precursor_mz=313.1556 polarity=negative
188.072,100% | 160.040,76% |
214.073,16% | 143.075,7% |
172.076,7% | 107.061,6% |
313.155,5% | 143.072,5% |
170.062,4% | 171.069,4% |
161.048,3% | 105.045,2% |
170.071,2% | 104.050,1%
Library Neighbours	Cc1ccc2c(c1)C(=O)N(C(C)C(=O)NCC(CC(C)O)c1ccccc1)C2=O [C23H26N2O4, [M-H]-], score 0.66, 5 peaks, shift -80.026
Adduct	[M-H]-
Formula	C18H22N2O3
Precursor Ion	C18H21N2O3-
Fragments	214.073 C12H10N2O2-, 107.061 C6H7N2-
Smiles	C1CCc2cc(O)c(-c3nc(C4(OC)CCCC4)no3)cc2C1
Name	3-[3-(1-methoxycyclopentyl)-1,2,4-oxadiazol-5-yl]-5,6,7,8-tetrahydronaphthalen-2-ol
Instrument	Bruker timsTOF Pro 2
Collision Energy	40 eV
Ccs	186.3
